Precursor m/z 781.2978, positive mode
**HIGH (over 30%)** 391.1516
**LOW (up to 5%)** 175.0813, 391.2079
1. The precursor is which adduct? [2M+H]+
2. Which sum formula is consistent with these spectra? C20H18N6O3
3. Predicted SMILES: Cn1ccnc1-c1cccc(NC(=O)c2cnc3c(c2)c(=O)n(C)c(=O)n3C)c1
4. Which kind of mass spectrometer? Bruker timsTOF Pro 2
5. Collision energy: 60 eV
6. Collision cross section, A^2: 267.8
